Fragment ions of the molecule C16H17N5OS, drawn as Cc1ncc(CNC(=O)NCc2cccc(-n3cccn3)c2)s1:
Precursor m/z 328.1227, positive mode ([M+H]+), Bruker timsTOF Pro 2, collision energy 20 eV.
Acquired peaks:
Mass;Intensity [%]
100.022;7.3
112.022;100.0
129.048;11.2
200.082;46.2
217.109;41.8
311.097;3.3
328.124;28.0
